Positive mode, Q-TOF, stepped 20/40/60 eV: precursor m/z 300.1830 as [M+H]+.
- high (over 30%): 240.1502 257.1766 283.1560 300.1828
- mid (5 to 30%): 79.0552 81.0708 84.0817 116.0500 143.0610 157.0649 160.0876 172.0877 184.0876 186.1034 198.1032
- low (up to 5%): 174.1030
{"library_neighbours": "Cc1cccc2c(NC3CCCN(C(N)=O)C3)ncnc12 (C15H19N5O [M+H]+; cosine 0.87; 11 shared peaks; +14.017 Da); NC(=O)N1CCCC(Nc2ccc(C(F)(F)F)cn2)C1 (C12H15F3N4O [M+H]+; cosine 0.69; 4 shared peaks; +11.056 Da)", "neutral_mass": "299.1746", "candidate_formulas": "C16H21N5O (+3.7 ppm), C8H25N7O3S (+5.9 ppm), C13H27F2NO2S (+8.9 ppm); 15 CHNOPSFCl formulas within 10 ppm", "formula": "C16H21N5O", "fragments": "283.1560 C16H19N4O+; 257.1766 C15H21N4+; 240.1502 C15H18N3+; 184.0876 C11H10N3+; 172.0877 C10H10N3+; 160.0876 C9H10N3+; 143.0610 C9H7N2+; 81.0708 C6H9+", "neutral_losses": "H3N (ammonia) to 283.1560, CHNO (isocyanic acid) to 257.1766", "groups": "urea, benzene ring, piperidine, pyrimidine", "smiles": "Cc1cccc2c(N3CCCCC3CNC(N)=O)ncnc12", "name": "{[1-(8-methylquinazolin-4-yl)piperidin-2-yl]methyl}urea"}
